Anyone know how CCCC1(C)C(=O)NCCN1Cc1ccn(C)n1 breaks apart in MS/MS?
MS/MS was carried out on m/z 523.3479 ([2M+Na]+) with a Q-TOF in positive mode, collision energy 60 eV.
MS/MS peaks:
{273.169, 100.0}
{187.097, 34.4}
{135.053, 30.5}
Collision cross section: 233.9
